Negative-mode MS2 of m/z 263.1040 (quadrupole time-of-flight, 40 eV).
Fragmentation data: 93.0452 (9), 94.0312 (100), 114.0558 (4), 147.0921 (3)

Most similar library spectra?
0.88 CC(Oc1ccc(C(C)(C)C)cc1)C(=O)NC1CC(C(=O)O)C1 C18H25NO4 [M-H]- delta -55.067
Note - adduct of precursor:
[M-H]-
Empirical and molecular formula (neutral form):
C13H16N2O4
Which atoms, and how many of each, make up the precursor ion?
C13H15N2O4-
Identify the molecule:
1-[2-(pyridin-3-yloxy)propanoyl]pyrrolidine-3-carboxylic acid
Candidate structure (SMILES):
n1cccc(OC(C)C(=O)N2CCC(C(=O)O)C2)c1
